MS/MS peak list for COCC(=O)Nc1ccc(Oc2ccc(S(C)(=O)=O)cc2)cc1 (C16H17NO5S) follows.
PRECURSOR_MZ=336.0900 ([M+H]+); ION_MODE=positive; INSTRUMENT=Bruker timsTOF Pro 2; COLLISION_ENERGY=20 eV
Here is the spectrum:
106.0652 [2] [C7H8N+]
133.0526 [17] [C8H7NO+]
137.0840 [26] [C8H11NO+]
197.0838 [9]
225.0784 [4]
229.1102 [39]
264.0699 [7] [C13H14NO3S+]
276.0693 [28] [C14H14NO3S+]
278.0846 [71] [C14H16NO3S+]
318.0803 [5] [C16H16NO4S+]
336.0906 [100] [C16H18NO5S+]
